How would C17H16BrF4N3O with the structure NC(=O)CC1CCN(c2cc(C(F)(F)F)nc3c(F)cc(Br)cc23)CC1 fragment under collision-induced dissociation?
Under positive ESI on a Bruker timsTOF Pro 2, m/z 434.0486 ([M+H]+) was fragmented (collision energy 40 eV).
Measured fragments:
81.0700 (132, C6H9+), 126.0915 (375, C7H12NO+), 308.9649 (149, C10H6BrF4N2+), 372.9962 (300, C15H10BrF4N2+), 434.0486 (999, C17H17BrF4N3O+)
